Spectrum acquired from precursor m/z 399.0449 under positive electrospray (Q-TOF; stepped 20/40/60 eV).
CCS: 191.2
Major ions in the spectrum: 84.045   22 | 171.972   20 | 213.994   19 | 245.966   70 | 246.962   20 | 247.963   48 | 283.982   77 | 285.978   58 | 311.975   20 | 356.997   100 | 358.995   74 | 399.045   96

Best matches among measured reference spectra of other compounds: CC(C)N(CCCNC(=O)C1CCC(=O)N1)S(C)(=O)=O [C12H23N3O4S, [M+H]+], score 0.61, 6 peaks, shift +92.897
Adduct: [M+H]+
Formula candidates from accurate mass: C16H16Cl2N4O2S (+1.3 ppm), C11H20Cl2O11 (-1.6 ppm), C20H4F2N6O2 (+3.1 ppm), C14H6N8O7 (+4.2 ppm), C19H8F2N2O6 (+6.5 ppm); 253 CHNOPSFCl formulas within 10 ppm
MolecularFormula: C16H16Cl2N4O2S
Interpreted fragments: 356.997 C13H11Cl2N4O2S+, 311.975 C12H8Cl2N3OS+, 283.982 C11H8Cl2N3S+, 245.966 C8H6Cl2N3S+, 213.994 C8H6Cl2N3+, 84.045 C4H6NO+
Which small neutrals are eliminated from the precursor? C3H6 (propene) to 356.997
Structure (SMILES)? CC(C)n1c(SC2CCC(=O)NC2=O)nnc1-c1ccc(Cl)cc1Cl
